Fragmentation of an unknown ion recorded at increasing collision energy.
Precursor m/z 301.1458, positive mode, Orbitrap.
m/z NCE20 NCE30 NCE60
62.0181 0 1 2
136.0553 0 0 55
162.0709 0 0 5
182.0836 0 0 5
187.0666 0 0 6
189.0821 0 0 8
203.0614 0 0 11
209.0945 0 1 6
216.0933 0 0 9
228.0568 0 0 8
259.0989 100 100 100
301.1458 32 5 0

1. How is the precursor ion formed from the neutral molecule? [M+H]+
2. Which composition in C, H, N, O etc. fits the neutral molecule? C16H17FN4O
3. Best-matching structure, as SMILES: Cc1nnc(OC(C)C)c2nn(-c3ccccc3F)c(C)c12
